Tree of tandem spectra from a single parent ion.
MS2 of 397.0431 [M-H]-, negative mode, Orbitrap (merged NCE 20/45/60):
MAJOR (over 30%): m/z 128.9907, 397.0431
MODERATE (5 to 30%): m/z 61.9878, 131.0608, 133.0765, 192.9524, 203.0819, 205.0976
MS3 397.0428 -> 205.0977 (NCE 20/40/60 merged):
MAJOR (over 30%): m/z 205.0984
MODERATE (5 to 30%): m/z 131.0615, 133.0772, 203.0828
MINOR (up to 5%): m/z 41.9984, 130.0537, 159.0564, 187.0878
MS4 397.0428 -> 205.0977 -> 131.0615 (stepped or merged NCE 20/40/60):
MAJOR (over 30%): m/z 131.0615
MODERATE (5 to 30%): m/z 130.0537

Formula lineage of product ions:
C17H15ClFN2O4S- -(C6H2ClFO2S)-> C11H13N2O2- -(C3H6O2)-> C8H7N2-
1. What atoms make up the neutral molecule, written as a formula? C17H16ClFN2O4S
2. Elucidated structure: COCC(=O)N1CCc2c(NS(=O)(=O)c3cc(F)ccc3Cl)cccc21
